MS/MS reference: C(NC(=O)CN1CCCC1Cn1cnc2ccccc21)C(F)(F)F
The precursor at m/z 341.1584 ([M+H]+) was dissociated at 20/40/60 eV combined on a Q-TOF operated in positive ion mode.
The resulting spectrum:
96.0816	33	C6H10N+
112.0375	3	C3H5F3N+
169.0591	7	C5H8F3N2O+
223.1066	100	C9H14F3N2O+
341.1588	26	C16H20F3N4O+
